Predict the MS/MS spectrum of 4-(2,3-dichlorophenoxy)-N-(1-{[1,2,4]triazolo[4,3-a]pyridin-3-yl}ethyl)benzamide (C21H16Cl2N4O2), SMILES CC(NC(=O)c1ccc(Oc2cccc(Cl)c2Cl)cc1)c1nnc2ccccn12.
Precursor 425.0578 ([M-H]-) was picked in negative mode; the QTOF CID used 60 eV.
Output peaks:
{91.030, 51},{92.024, 2},{118.041, 100},{160.957, 30},{172.038, 12}
Ion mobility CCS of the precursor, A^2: 208.7
